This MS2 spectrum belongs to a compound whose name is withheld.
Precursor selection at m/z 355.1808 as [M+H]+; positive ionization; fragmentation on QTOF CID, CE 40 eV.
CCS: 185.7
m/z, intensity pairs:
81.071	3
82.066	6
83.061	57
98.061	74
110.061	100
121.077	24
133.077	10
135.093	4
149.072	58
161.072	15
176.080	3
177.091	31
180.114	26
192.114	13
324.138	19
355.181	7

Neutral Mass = 354.1726
Precursor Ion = C16H27N4O3S+
Fragments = 180.114 C9H14N3O+, 149.072 C8H9N2O+, 110.061 C6H8NO+, 98.061 C5H8NO+, 83.061 C4H7N2+
Formula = C16H26N4O3S
Rdbe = 6
Groups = lactam, sulfonamide, imidazole
Smiles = C1(c2nccn2C)C(CNS(=O)(=O)CC2CCCC2)CC(=O)N1C
